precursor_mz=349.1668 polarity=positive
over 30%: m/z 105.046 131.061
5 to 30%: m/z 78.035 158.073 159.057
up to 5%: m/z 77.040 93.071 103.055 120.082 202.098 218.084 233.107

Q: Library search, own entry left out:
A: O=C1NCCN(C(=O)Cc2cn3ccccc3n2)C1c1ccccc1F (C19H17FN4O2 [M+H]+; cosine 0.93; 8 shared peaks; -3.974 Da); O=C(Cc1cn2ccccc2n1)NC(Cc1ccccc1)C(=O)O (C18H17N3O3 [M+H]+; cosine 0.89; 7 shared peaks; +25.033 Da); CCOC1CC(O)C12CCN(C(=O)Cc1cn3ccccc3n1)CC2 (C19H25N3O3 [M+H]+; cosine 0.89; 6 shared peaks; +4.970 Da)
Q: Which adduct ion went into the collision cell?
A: [M+H]+
Q: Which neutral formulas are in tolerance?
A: C20H20N4O2 (+2.6 ppm), C15H20F4N4O (+6.3 ppm), C13H17FN10O (+7.0 ppm), C12H27F3N4S2 (-9.8 ppm); 60 CHNOPSFCl formulas within 10 ppm
Q: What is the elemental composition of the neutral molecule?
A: C20H20N4O2
Q: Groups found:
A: amide, lactam, benzene ring, pyridine, piperazine, imidazole
Q: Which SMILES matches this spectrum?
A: Cc1ccccc1C1C(=O)NCCN1C(=O)Cc1cn2ccccc2n1
Q: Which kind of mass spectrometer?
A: Bruker timsTOF Pro 2
Q: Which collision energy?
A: 60 eV
Q: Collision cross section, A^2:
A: 182.7
